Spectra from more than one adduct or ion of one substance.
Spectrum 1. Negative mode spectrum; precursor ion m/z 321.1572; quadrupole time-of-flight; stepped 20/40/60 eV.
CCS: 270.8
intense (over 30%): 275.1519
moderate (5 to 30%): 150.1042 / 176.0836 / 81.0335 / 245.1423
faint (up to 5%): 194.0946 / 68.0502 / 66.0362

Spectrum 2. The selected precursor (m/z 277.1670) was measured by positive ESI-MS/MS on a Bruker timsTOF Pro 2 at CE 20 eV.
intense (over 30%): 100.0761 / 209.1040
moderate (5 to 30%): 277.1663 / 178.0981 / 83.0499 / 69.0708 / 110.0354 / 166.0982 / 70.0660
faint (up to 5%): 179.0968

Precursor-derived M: 276.1590 from 321.1572 as [M+HCOO]-, 276.1597 from 277.1670 as [M+H]+.
1. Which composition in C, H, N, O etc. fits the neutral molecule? C14H20N4O2
2. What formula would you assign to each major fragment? from the [M+HCOO]- precursor, 275.1519 C14H19N4O2-; 245.1423 C13H17N4O-; 176.0836 C9H10N3O-; 150.1042 C8H12N3-; 81.0335 C5H5O-
3. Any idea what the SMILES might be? CC(C1CC1)n1cc(NC(=O)NC2C3COCC32)cn1
